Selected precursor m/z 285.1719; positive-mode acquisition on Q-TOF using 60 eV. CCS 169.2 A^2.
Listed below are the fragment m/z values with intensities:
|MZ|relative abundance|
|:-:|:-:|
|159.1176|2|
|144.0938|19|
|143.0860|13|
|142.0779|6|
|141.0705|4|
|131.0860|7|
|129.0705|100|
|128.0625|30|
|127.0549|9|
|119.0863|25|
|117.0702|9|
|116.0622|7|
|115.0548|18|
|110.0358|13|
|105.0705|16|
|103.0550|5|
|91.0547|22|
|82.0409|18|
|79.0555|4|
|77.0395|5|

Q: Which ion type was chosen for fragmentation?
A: [M+H]+
Q: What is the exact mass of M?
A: 284.1637
Q: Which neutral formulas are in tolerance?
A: C14H25N2O2P (-2.6 ppm), C16H20N4O (+3.2 ppm), C15H25ClN2O (-3.2 ppm), C11H26FN2O3P (-6.6 ppm); 16 CHNOPSFCl formulas within 10 ppm
Q: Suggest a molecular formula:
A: C16H20N4O
Q: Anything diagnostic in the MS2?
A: 91.0547 = benzyl/tropylium
Q: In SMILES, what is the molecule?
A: Cc1ccc(C2CCCN2C(=O)Cc2nc[nH]n2)cc1C
